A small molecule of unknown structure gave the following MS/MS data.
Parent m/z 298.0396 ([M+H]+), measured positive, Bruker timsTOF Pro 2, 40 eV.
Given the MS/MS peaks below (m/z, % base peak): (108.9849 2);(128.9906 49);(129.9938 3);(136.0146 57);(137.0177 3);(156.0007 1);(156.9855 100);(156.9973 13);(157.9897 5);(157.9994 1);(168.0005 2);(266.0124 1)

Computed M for [M+H]+: 298.0396 - 1.0073 = 297.0323
Of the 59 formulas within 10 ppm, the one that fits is C12H9ClFN3O3 (+2.3 ppm, RDBE 9).
Fragment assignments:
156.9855 C7H3ClFO+, loss of C5H7N3O2
136.0146 C5H2N3O2+, loss of C7H8ClFO
128.9906 C6H3ClF+, loss of C6H7N3O3
Matched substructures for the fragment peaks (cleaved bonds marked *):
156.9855 *C(=O)c1ccc(F)c(Cl)c1
136.0146 *C(=O)Nc1cn[nH]c1C(*)=O
128.9906 *c1ccc(F)c(Cl)c1
Everything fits methyl 4-(3-chloro-4-fluorobenzamido)-1H-pyrazole-3-carboxylate, C12H9ClFN3O3, SMILES COC(=O)c1[nH]ncc1NC(=O)c1ccc(F)c(Cl)c1.
